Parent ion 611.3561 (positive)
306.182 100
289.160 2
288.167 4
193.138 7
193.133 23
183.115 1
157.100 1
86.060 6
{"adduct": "[2M+H]+", "formula": "C16H23N3O3", "smiles": "COc1ccccc1N1CCN(C(=O)C2CC(O)CN2)CC1", "instrument": "Bruker timsTOF Pro 2", "collision_energy": "40 eV", "ccs": "254.1"}
